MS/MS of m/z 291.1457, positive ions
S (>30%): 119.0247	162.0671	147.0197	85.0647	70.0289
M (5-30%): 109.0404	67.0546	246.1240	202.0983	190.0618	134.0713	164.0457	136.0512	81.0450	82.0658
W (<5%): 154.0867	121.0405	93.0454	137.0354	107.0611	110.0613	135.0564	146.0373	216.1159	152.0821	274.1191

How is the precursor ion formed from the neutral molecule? [M+H]+
Neutral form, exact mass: 290.1379
Which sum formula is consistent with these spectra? C14H18N4O3
Which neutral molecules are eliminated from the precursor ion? CH3NO (formamide (or NH3 + CO)) to 246.1240
Suggested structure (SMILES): NC(=O)c1ccc(NC(=O)N2CCOCC3(CC3)C2)cn1
Which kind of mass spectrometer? Bruker timsTOF Pro 2
CE: 40 eV
CCS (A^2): 171.7
